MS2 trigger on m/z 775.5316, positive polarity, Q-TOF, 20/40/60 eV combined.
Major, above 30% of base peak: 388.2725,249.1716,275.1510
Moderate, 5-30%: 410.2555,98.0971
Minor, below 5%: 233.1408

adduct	[2M+H]+
formula	C21H33N5O2
smiles	CC(=O)N(Cc1cncnc1)C1CCCN(C(=O)NC2CCC(C)CC2)CC1
